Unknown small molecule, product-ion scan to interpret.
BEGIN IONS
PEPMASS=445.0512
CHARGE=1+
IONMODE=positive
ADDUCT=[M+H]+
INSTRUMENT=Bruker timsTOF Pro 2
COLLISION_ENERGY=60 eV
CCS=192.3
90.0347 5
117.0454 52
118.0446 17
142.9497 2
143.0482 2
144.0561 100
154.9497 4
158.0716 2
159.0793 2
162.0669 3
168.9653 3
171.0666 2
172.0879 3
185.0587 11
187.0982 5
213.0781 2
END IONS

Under [M+H]+, neutral M equals 445.0512 - 1.0073 = 444.0439 Da.
Allowing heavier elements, C19H17BrN4O4 fits at +1.4 ppm (RDBE 13).
Main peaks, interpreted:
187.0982 C10H11N4+, loss of C9H7BrO4
154.9497 C6H4Br+, loss of C13H14N4O4
144.0561 C8H6N3+, loss of C11H12BrNO4
117.0454 C7H5N2+, loss of C12H13BrN2O4
90.0347 C6H4N+, loss of C13H14BrN3O4
Substructure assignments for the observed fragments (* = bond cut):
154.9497 *c1ccc(Br)cc1
144.0561 *c1cccc(-n2cccn2)n1
The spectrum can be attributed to methyl 2-(4-bromophenoxy)-3-{[6-(1H-pyrazol-1-yl)pyridin-2-yl]formamido}propanoate, C19H17BrN4O4, COC(=O)C(CNC(=O)c1cccc(-n2cccn2)n1)Oc1ccc(Br)cc1.
